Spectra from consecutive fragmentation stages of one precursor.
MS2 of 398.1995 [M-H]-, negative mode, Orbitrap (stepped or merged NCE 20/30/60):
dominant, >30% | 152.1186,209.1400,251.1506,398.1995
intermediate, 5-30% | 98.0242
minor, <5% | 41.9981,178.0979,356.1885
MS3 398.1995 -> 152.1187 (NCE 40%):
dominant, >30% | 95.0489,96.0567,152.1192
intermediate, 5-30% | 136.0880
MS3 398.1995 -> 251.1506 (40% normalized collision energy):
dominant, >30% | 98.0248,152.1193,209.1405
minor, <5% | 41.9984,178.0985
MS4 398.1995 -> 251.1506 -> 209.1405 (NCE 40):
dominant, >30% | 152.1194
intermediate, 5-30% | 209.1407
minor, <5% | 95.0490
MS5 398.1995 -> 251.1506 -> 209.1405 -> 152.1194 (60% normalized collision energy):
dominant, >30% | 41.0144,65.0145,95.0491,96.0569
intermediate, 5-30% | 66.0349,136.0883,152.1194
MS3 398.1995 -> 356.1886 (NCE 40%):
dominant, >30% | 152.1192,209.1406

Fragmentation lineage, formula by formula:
C21H25FN5O2- -(C13H11FN2O2)-> C8H14N3-
C21H25FN5O2- -(C9H6FN)-> C12H19N4O2- -(C2H2O)-> C10H17N4O- -(C2H3NO)-> C8H14N3-
C21H25FN5O2- -(C2H2O)-> C19H23FN5O-
FORMULA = C21H26FN5O2
NAME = N-[3-(2,2-dimethylpropyl)-1H-pyrazol-5-yl]-2-acetamido-3-(6-fluoro-1H-indol-3-yl)propanamide
SMILES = C(Cc1c[nH]c2cc(F)ccc12)(NC(C)=O)C(=O)Nc1cc(CC(C)(C)C)[nH]n1
